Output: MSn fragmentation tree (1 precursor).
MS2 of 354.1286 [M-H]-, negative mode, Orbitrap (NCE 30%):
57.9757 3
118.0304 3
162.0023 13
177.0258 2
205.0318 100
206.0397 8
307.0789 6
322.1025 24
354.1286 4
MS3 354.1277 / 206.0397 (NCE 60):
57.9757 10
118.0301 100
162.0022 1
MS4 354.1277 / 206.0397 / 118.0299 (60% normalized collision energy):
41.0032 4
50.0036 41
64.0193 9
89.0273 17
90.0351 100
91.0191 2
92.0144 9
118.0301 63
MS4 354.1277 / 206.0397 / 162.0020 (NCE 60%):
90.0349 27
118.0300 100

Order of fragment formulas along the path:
C19H20N3O2S-, minus C10H12O gives C9H8N3OS-, minus CH4N2 gives C8H4NOS-
FORMULA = C19H21N3O2S
SMILES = COc1ccc(-c2nc(SCC(Cc3ccccc3)OC)n[nH]2)cc1
